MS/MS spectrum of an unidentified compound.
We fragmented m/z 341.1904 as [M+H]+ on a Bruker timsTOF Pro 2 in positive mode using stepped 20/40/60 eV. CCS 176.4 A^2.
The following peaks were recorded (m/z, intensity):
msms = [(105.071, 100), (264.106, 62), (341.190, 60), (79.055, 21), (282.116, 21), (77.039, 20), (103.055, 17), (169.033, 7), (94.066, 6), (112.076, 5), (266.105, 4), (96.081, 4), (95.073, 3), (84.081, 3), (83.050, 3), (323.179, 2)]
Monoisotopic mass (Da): 340.1821
Best-matching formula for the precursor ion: C17H29N2O3S+
Which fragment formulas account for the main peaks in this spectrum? 282.116 C14H20NO3S+; 264.106 C14H18NO2S+; 169.033 C8H9O2S+; 105.071 C8H9+; 103.055 C8H7+; 94.066 C6H8N+; 79.055 C6H7+; 77.039 C6H5+
Which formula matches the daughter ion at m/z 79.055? C6H7+
What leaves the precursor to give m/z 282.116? C3H9N
Telltale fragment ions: 84.081 = tetrahydropyridinium (piperidine type); 77.039 = phenyl
Formula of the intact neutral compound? C17H28N2O3S
Anyone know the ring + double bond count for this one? 5
Moieties: alcohol, secondary amine, sulfonamide, benzene ring, piperidine
Molecular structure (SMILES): CCc1ccccc1S(=O)(=O)N1CCC(CO)(NC(C)C)CC1
